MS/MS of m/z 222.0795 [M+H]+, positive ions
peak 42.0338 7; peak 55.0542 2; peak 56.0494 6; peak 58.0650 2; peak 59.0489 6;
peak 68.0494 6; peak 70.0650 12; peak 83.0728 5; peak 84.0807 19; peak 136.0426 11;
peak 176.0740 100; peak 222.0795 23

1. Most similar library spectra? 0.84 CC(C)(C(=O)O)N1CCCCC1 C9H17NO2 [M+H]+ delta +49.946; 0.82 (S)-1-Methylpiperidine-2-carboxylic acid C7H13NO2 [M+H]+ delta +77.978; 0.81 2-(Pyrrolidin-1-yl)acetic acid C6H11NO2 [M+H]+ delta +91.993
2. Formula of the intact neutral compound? C8H15NO4S
3. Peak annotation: 176.0740 C7H14NO2S+, 84.0807 C5H10N+, 70.0650 C4H8N+
4. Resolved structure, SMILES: CC(C)(C(=O)O)N1CCS(=O)(=O)CC1
5. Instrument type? Orbitrap ID-X, MSn scans merged into one pseudo-MS2
6. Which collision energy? NCE 20/30/40/60 merged
